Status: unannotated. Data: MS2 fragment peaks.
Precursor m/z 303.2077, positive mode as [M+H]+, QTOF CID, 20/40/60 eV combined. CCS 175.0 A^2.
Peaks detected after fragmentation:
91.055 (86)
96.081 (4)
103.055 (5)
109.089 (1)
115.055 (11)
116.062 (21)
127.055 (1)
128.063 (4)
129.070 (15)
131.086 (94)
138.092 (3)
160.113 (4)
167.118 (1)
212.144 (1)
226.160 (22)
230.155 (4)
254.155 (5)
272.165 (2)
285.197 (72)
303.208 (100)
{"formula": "C18H26N2O2", "smiles": "CNC(=O)CC1(O)CCCN(CCC=Cc2ccccc2)C1"}
